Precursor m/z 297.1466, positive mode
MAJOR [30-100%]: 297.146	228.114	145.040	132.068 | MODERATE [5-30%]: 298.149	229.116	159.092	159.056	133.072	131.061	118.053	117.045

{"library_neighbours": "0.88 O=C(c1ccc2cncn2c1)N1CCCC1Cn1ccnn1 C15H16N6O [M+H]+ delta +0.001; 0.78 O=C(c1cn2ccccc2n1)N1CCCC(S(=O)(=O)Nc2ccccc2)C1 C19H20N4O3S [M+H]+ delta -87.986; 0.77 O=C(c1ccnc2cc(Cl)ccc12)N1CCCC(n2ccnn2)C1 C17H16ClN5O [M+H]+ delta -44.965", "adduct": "[M+H]+", "candidate_formulas": "C15H16N6O (+2.6 ppm), C11H22ClFN4O2 (-7.5 ppm), C9H21ClN6O3 (+10.0 ppm); 32 CHNOPSFCl formulas within 10 ppm", "formula": "C15H16N6O", "smiles": "O=C(c1ccc2nccn2c1)N1CCCC1Cn1ccnn1", "instrument": "Bruker timsTOF Pro 2", "collision_energy": "20/40/60 eV combined"}
